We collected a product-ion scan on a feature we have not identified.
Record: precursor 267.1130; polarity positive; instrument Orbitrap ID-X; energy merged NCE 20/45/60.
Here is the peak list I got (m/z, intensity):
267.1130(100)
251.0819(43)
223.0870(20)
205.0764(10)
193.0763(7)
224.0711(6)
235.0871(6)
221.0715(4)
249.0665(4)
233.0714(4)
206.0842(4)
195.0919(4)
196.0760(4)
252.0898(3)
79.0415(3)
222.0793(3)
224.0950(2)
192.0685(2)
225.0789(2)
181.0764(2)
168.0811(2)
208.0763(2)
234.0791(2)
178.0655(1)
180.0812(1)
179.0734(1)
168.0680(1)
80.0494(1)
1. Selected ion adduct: [M+H]+
2. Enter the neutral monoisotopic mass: 266.1055
3. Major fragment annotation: 251.0819 C15H11N2O2+, 224.0711 C14H10NO2+, 223.0870 C14H11N2O+, 205.0764 C14H9N2+, 193.0763 C13H9N2+
4. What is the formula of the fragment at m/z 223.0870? C14H11N2O+
5. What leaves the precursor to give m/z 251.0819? CH4
6. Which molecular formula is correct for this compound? C16H14N2O2
7. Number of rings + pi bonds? 11
8. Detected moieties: methoxy; nitrile; benzene ring; pyridine
9. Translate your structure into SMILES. COc1ccc(C=C(C#N)c2cccnc2)cc1OC
